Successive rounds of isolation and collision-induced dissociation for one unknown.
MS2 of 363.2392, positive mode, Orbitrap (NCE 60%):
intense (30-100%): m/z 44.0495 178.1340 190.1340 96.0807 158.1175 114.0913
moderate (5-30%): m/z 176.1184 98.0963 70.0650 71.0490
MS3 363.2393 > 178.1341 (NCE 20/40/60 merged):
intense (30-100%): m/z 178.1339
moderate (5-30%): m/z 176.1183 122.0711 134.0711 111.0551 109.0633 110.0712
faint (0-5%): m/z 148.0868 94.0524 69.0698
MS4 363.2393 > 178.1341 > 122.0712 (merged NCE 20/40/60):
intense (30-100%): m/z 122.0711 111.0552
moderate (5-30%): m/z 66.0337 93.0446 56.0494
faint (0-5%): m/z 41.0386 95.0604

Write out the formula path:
C19H31N4O3+ -(C9H15NO3)-> C10H16N3+ -(C4H8)-> C6H8N3+
1. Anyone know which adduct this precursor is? [M+H]+
2. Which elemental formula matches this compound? C19H30N4O3
3. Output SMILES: O=C(CN1CCC(OCCO)CC1)Nc1ccc(N2CCCCC2)nc1
